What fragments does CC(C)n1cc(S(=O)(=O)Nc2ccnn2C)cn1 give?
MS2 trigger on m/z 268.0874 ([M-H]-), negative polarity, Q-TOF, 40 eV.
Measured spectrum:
(63.964; 0.070) <O2S-> | (65.015; 0.160) <C3HN2-> | (67.031; 0.321) <C3H3N2-> | (92.027; 0.036) | (93.033; 0.080) | (95.049; 0.205) | (101.966; 0.101) | (105.034; 0.027) | (109.078; 1.000) <C6H9N2-> | (118.041; 0.082) | (129.985; 0.603) | (173.039; 0.037) <C6H9N2O2S-> | (197.014; 0.576) <C6H5N4O2S-> | (226.042; 0.441) <C7H8N5O2S-> | (238.039; 0.122) <C8H8N5O2S-> | (268.085; 0.082)
Ion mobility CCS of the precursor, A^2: 161.2
